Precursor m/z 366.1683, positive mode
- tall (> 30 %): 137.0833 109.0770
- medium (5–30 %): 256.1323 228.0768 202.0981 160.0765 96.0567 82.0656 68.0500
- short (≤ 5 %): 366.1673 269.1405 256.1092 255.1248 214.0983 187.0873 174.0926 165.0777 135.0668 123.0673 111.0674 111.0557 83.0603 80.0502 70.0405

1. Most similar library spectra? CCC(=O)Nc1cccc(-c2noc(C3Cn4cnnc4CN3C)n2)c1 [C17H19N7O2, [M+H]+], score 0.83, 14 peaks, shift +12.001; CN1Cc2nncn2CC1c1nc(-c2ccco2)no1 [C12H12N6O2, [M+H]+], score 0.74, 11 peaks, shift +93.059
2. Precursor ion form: [M+H]+
3. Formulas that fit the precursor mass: C11H24F4N5O2P (+1.8 ppm), C18H19N7O2 (+2.7 ppm), C14H27N3O6S (-2.8 ppm), C22H23NO4 (-4.6 ppm), C15H23N7O2S (-6.5 ppm); 68 CHNOPSFCl formulas within 10 ppm
4. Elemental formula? C18H19N7O2
5. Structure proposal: CN1Cc2nncn2CC1c1nc(-c2cccc(N3CCCC3=O)c2)no1
6. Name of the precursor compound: 1-[3-(5-{7-methyl-5H,6H,7H,8H-[1,2,4]triazolo[4,3-a]pyrazin-6-yl}-1,2,4-oxadiazol-3-yl)phenyl]pyrrolidin-2-one
7. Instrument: Bruker timsTOF Pro 2
8. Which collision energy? 40 eV
9. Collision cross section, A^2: 180.5
